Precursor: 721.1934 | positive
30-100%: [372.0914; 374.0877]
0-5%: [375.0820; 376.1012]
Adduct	[2M+Na]+
Neutral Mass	349.1016
Formula	C17H20ClN3OS
Instrument	Bruker timsTOF Pro 2
Collision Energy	40 eV
Ccs	263.4
